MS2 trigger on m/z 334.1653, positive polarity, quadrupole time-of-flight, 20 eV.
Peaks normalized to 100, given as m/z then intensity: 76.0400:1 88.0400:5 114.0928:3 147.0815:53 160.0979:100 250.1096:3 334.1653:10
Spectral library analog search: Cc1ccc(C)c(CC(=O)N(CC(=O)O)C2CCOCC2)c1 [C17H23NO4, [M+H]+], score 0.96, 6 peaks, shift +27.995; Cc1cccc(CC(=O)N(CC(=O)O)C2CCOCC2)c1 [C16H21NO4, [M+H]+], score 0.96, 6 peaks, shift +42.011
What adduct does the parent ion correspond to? [M+H]+
Write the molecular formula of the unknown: C18H23NO5
Can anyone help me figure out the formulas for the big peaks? 160.0979 C7H14NO3+; 147.0815 C10H11O+; 88.0400 C3H6NO2+
Calculate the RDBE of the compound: 8
Identify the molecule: 2-[2-(3,4-dihydro-2H-1-benzopyran-6-yl)-N-(oxan-4-yl)acetamido]acetic acid
Structure, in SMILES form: O=C(O)CN(C(=O)Cc1ccc2c(c1)CCCO2)C1CCOCC1
